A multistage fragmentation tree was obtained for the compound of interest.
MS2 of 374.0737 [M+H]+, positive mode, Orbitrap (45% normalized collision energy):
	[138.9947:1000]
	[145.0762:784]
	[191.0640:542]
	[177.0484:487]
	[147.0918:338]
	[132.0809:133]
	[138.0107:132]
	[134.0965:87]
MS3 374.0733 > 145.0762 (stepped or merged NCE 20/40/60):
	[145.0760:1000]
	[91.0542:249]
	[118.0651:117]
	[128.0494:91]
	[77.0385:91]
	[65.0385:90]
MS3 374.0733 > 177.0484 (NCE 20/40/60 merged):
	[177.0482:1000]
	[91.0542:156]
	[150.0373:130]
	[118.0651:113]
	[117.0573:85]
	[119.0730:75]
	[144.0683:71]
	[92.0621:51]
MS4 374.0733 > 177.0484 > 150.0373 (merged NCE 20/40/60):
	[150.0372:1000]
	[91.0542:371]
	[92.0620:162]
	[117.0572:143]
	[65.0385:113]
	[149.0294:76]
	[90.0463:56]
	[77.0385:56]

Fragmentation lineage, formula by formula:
C18H17ClN3O2S+ -(C9H8ClNO2S)-> C9H9N2+
C18H17ClN3O2S+ -(C9H8ClNO2)-> C9H9N2S+ -(CHN)-> C8H8NS+
Give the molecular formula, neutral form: C18H16ClN3O2S. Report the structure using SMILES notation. Cc1ccc(C)c(N2C(=O)CSC2=NNC(=O)c2ccccc2Cl)c1.
